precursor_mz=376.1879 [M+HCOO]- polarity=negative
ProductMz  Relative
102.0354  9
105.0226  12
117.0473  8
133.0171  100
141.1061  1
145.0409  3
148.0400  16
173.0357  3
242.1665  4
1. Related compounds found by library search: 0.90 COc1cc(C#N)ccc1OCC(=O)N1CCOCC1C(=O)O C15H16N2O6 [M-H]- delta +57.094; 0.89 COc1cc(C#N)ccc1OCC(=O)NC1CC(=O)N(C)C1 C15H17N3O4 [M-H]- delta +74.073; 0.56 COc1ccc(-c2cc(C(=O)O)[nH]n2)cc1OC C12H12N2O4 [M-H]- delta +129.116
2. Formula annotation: C18H25N3O3
3. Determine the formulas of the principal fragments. 242.1665 C15H20N3-; 148.0400 C8H6NO2-; 133.0171 C7H3NO2-; 105.0226 C6H3NO-; 102.0354 C7H4N-
4. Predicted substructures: amide, methoxy, tertiary amine, nitrile, benzene ring, piperidine
5. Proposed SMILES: COc1cc(C#N)ccc1OCC(=O)NCCC1CCN(C)CC1
6. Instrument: Bruker timsTOF Pro 2
7. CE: 60 eV
8. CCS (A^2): 188.0
